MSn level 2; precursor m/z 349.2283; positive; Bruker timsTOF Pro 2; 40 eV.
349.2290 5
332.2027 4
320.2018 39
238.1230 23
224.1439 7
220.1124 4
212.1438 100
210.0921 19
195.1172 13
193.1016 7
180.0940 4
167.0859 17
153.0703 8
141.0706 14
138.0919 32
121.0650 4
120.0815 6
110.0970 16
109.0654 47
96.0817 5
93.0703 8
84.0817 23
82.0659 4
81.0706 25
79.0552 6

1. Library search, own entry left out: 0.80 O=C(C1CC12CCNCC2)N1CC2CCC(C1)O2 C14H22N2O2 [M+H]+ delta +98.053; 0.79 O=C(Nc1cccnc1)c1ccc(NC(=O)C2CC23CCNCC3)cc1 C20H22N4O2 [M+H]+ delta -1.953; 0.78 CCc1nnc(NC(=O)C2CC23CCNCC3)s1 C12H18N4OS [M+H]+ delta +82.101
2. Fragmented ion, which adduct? [M+H]+
3. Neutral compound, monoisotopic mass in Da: 348.2202
4. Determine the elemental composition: C23H28N2O
5. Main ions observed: 320.2018 C22H26NO+, 212.1438 C15H18N+, 138.0919 C8H12NO+, 109.0654 C7H9O+, 81.0706 C6H9+
6. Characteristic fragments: 84.0817 = tetrahydropyridinium (piperidine type)
7. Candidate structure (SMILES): C1CC2(CCN1)CC2C(=O)N1CCC(c2cccc3ccccc23)CC1
